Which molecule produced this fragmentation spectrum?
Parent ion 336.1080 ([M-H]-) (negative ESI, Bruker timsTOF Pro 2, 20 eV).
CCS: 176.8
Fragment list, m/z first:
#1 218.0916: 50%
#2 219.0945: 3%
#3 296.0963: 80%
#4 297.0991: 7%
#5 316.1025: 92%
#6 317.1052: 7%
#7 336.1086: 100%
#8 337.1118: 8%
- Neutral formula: C15H14F3N5O
- Putative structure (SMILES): N#Cc1cc(C(=O)N2CCCC(c3ncc(C(F)(F)F)[nH]3)C2)c[nH]1
- Known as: 4-{3-[5-(trifluoromethyl)-1H-imidazol-2-yl]piperidine-1-carbonyl}-1H-pyrrole-2-carbonitrile
